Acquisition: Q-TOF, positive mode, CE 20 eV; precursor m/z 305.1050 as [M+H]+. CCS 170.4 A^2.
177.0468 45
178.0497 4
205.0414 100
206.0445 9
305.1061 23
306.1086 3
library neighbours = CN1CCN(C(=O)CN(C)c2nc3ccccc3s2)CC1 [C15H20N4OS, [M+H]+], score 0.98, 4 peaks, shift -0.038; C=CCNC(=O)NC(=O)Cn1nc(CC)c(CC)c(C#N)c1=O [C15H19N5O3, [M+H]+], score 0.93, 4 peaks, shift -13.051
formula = C14H13FN4O3
fragments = 205.0414 C10H6FN2O2+, 177.0468 C9H6FN2O+
smiles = O=C1CN(C(=O)Cn2cnc3c(F)cccc3c2=O)CCN1
